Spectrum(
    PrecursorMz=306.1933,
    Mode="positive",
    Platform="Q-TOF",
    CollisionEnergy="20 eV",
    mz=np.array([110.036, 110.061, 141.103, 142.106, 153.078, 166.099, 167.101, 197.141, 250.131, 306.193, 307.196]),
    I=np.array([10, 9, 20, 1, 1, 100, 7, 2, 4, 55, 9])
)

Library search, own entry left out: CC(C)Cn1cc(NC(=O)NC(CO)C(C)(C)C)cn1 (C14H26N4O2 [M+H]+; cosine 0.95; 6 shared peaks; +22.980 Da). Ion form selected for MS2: [M+H]+. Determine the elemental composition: C15H23N5O2. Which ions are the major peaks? 250.131 C11H16N5O2+; 166.099 C8H12N3O+; 141.103 C7H13N2O+; 110.061 C6H8NO+; 110.036 C4H4N3O+. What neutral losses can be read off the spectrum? C4H8 (butene) to 250.131. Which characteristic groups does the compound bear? urea; pyrazole. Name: 1-[(3,5-dimethyl-1,2-oxazol-4-yl)methyl]-1-methyl-3-[1-(2-methylpropyl)-1H-pyrazol-4-yl]urea. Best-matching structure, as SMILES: Cc1noc(C)c1CN(C)C(=O)Nc1cnn(CC(C)C)c1.
